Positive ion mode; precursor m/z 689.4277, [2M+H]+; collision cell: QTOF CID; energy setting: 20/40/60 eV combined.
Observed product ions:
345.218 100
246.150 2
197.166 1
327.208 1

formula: C20H28N2O3
fragments: 345.218 C20H29N2O3+
smiles: O=C(O)c1ccccc1CCN1CCC(CN2CCCCC2=O)CC1
name: 2-(2-{4-[(2-oxopiperidin-1-yl)methyl]piperidin-1-yl}ethyl)benzoic acid
